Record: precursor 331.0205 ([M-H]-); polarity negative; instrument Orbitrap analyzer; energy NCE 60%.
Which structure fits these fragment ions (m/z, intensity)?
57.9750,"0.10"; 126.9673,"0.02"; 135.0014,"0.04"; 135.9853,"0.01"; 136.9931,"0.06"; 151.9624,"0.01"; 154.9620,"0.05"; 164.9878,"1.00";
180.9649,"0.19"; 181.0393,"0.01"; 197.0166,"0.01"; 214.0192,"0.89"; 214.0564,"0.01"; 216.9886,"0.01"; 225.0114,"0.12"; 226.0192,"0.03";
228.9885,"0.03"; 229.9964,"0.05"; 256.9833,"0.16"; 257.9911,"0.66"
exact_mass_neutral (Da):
332.0289
What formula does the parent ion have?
C15H11N2O3S2-
Fragmentation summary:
257.9911 C12H6N2OS2-; 256.9833 C12H5N2OS2-; 180.9649 C7H3NOS2-
Composition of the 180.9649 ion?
C7H3NOS2-
Assign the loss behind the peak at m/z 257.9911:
C3H5O2
Write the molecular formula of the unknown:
C15H12N2O3S2
Calc. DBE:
11
List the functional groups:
carboxylic acid; benzene ring; pyridine; thiazole
SMILES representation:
CCOc1ccc2nc(Sc3ncccc3C(=O)O)sc2c1
Substance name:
2-[(6-ethoxy-1,3-benzothiazol-2-yl)sulfanyl]nicotinic acid
